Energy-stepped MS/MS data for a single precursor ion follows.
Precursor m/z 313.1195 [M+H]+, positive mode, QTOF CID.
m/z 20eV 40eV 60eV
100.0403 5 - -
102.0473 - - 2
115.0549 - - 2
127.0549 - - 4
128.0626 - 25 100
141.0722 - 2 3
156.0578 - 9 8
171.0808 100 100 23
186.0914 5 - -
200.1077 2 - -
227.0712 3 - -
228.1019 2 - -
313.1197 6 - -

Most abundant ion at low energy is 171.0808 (C12H11O+); at high energy it is 128.0626 (C10H8+).
Formula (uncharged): C17H16N2O4
Molecular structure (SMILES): COc1ccc2cc(CNC(=O)c3cc(=O)n(C)o3)ccc2c1
